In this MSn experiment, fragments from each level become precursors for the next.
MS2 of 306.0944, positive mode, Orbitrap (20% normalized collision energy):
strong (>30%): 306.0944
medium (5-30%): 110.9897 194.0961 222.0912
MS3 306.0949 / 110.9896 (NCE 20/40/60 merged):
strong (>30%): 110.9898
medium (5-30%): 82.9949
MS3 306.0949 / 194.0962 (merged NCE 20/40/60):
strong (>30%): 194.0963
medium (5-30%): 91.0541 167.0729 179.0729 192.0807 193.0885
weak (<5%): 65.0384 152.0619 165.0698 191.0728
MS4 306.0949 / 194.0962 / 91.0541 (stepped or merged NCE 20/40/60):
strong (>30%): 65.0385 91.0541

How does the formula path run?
C19H16NOS+, minus C14H13N gives C5H3OS+
C19H16NOS+, minus C5H4OS gives C14H12N+, minus C7H5N gives C7H7+
Adduct	[M+H]+
Formula	C19H15NOS
Smiles	O=C(c1cccs1)N1c2ccccc2CCc2ccccc21
